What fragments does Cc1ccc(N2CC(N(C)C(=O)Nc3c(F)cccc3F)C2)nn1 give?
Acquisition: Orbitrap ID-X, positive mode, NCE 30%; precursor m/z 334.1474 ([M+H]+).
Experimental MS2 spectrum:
m/e	I	label
70.0650	3	C4H8N+
110.0713	3	C5H8N3+
136.0870	10	C7H10N3+
148.0869	96	C8H10N3+
168.0621	10
179.1293	100	C9H15N4+
225.0838	8	C11H11F2N2O+
334.1478	24	C16H18F2N5O+
